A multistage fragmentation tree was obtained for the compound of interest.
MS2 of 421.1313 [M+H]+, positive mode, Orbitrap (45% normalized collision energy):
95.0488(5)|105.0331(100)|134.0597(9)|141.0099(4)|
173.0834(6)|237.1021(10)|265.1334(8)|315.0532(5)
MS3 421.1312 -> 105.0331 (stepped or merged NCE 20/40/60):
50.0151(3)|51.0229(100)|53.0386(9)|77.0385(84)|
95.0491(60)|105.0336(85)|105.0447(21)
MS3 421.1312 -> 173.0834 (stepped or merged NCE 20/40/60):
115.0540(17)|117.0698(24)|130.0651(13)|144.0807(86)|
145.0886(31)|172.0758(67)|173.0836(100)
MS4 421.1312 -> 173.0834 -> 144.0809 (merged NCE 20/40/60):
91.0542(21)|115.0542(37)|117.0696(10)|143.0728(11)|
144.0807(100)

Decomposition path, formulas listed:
C24H22ClN2O3+ -(C17H17ClN2O2)-> C7H5O+
- Which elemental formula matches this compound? C24H21ClN2O3
- Can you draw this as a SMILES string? O=C(COc1ccc(Cl)cc1)Nc1ccc2c(c1)N(C(=O)c1ccccc1)CCC2
- Which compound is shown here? N-(1-benzoyl-1,2,3,4-tetrahydroquinolin-7-yl)-2-(4-chlorophenoxy)acetamide
